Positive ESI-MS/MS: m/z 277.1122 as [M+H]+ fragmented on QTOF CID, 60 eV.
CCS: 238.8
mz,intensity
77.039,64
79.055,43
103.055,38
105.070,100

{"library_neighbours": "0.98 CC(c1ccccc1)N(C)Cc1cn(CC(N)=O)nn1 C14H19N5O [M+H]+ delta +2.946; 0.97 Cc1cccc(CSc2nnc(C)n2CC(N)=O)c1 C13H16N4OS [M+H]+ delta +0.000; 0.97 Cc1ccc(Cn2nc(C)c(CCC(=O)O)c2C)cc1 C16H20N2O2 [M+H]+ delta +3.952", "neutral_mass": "276.1045", "formula": "C13H16N4OS", "precursor_ion": "C13H17N4OS+", "fragments": "105.070 C8H9+, 103.055 C8H7+, 79.055 C6H7+, 77.039 C6H5+", "diagnostic_ions": "77.039 = phenyl", "smiles": "Cc1ccccc1CSc1nnc(C)n1CC(N)=O"}
